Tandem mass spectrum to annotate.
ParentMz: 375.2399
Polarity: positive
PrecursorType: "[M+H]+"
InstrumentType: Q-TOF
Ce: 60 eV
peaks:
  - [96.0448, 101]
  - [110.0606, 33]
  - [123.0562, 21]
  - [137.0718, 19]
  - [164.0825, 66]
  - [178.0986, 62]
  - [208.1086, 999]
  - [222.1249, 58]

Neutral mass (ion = [M+H]+): 375.2399 - 1.0073 = 374.2326 Da.
Accurate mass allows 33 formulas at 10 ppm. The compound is C20H30N4O3 (+2.2 ppm, 8 rings plus double bonds).
Taking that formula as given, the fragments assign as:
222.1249 C11H16N3O2+, loss of C9H15NO
208.1086 C10H14N3O2+, loss of C10H17NO
178.0986 C9H12N3O+, loss of C11H19NO2
164.0825 C8H10N3O+, loss of C12H21NO2
96.0448 C5H6NO+, loss of C15H25N3O2
Fragment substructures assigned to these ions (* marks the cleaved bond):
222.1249 *CCc1c(C)nc(N2CCOCC2)[nH]c1=O
208.1086 *Cc1c(C)nc(N2CCOCC2)[nH]c1=O
96.0448 *CC(=O)N(*)C1CC1
We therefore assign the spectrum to Cc1nc(N2CCOCC2)[nH]c(=O)c1CCC(=O)N(C1CC1)C(C)C1CC1, a compound of formula C20H30N4O3.
